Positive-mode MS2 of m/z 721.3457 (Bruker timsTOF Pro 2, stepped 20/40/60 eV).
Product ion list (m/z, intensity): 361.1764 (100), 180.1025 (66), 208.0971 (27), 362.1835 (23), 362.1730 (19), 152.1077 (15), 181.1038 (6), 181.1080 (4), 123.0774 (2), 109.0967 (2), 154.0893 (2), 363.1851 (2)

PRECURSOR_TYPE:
[2M+H]+
Formula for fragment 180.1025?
C10H14NO2+
Suggest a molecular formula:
C19H24N2O5
Rings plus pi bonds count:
9
Moieties:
amide; imide; methoxy; benzene ring
Putative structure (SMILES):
COc1cc(NC(=O)CN2C(=O)CC3(CCCCC3)C2=O)cc(OC)c1
